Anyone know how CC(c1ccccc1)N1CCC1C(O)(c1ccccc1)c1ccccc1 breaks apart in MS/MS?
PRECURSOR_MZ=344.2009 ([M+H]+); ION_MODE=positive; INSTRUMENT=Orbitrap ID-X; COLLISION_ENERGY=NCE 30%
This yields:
picco 105.033: 18 | picco 105.069: 100 | picco 167.085: 3 | picco 195.080: 2 | picco 222.128: 2 | picco 223.112: 85.
